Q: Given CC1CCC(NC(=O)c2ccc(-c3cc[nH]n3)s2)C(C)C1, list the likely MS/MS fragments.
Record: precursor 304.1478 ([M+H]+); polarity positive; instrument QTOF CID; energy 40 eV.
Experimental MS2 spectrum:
BIG PEAKS, > 30 %: 151.033,177.012. MID-SIZE PEAKS, 5–30 %: 69.070,121.011,124.022,179.009,194.039. SMALL PEAKS, ≤ 5 %: 80.049,118.053,149.015.
CCS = 176.1
